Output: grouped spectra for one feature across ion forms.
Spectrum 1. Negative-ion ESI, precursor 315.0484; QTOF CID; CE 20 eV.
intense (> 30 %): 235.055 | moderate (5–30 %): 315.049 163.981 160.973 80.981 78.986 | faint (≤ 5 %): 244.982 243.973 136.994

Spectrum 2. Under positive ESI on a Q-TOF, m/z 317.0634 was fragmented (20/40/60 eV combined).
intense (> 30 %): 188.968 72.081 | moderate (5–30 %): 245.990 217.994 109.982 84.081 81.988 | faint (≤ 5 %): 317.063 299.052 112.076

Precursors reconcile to 316.0557 from 315.0484 as [M-H]-; 316.0561 from 317.0634 as [M+H]+.
Elemental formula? C12H16N2O4S2. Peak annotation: from the [M+H]+ precursor, 245.990 C8H8NO4S2+; 217.994 C7H8NO3S2+; 188.968 C6H5O3S2+; 109.982 C5H2OS+; 72.081 C4H10N+. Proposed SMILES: CS(=O)(=O)c1cc(C(=O)NCC(=O)N2CCCC2)cs1.
